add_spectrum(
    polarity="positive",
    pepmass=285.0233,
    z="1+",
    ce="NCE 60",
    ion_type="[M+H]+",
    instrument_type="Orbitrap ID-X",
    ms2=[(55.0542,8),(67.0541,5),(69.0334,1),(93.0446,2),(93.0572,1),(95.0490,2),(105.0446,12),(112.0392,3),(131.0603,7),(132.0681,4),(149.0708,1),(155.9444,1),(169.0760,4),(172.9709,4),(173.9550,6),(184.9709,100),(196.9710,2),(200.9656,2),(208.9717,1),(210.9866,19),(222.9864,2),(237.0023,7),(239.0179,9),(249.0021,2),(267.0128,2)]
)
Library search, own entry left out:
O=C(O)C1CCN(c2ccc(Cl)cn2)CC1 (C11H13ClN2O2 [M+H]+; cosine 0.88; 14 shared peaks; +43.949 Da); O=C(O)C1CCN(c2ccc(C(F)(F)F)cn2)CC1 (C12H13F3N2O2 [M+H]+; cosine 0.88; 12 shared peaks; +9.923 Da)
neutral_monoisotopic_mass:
284.0160
Assigned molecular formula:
C11H13BrN2O2
Major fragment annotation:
239.0179 C10H12BrN2+; 210.9866 C8H8BrN2+; 184.9709 C6H6BrN2+; 105.0446 C6H5N2+; 55.0542 C4H7+
List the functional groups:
carboxylic acid; pyridine; piperidine; aryl bromide
Output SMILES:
O=C(O)C1CCN(c2cccc(Br)n2)CC1
